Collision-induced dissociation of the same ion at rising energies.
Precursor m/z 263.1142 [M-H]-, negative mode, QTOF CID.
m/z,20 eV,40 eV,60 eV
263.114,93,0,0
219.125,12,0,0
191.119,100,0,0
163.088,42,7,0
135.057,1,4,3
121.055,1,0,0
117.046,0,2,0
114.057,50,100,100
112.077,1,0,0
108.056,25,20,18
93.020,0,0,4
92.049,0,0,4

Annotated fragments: 219.125 C11H15N4O-, 114.057 C5H8NO2-, 108.056 C5H6N3-
Molecular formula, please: C12H16N4O3
Report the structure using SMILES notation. C1CC1c1cn(CC(=O)N2CCCC2C(=O)O)nn1
